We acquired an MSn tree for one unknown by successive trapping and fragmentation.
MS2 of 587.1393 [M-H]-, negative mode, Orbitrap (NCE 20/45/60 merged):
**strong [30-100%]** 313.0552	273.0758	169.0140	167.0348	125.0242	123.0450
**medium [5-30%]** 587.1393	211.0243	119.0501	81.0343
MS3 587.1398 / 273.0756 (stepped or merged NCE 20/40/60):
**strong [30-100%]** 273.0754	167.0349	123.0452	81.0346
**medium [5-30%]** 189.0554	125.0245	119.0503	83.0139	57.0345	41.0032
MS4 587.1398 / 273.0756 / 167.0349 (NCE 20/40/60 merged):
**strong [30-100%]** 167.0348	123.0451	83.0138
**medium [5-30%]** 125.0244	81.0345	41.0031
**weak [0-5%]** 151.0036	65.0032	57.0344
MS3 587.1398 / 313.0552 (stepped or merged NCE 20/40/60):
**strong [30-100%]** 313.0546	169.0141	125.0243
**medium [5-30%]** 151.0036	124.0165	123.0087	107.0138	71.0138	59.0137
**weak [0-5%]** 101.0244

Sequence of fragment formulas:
C28H27O14-, minus C13H14O9 gives C15H13O5-, minus C7H6O gives C8H7O4-
C28H27O14-, minus C15H14O5 gives C13H13O9-
Question: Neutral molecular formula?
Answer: C28H28O14
Question: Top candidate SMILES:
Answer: O=C(OCC1OC(Oc2cc(O)c(C(=O)CCc3ccc(O)cc3)c(O)c2)C(O)C(O)C1O)c1cc(O)c(O)c(O)c1
